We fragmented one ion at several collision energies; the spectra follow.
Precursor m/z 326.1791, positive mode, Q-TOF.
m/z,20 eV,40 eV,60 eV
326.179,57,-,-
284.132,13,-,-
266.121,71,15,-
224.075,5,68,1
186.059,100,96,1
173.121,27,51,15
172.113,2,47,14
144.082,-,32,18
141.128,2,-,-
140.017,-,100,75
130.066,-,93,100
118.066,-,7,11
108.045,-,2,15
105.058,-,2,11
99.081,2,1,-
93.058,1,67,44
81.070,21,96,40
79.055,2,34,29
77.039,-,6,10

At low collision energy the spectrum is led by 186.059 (C8H12NO2S+); at high energy, 130.066 (C9H8N+) takes over.
1. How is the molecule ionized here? [M+H]+
2. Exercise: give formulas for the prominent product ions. 284.132 C14H22NO3S+, 266.121 C14H20NO2S+, 224.075 C11H14NO2S+, 186.059 C8H12NO2S+, 173.121 C12H15N+, 172.113 C12H14N+, 144.082 C10H10N+, 140.017 C6H6NOS+
3. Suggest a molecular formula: C17H27NO3S
4. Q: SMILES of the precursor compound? CCS(=O)(=O)c1ccc(NC2CCC(OC(C)C)CC2)cc1
5. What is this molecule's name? 4-(ethanesulfonyl)-N-[4-(propan-2-yloxy)cyclohexyl]aniline
